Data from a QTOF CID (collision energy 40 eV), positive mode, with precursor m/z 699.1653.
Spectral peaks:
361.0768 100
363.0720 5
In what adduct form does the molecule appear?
[2M+Na]+
Suggest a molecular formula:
C14H18N4O2S2
